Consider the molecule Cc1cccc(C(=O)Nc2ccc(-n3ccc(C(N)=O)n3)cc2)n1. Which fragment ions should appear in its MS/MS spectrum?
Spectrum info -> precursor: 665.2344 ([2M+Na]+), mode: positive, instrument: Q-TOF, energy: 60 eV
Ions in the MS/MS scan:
118.073; 12 | 162.094; 54 | 344.111; 100
Ion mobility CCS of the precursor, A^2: 259.1
